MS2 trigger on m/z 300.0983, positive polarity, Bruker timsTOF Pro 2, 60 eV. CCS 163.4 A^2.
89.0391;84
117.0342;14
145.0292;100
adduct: [M+H]+
candidate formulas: C15H13N3O4 (+1.4 ppm), C18H12F3N (-3.9 ppm), C10H22ClN3OS2 (+5.8 ppm), C14H16F2NO2P (+7.9 ppm); 40 CHNOPSFCl formulas within 10 ppm
formula: C15H13N3O4
name: 4-(1-benzofuran-3-carbonyl)-3-(1,2,4-oxadiazol-3-yl)morpholine
smiles: O=C(c1coc2ccccc12)N1CCOCC1c1ncon1
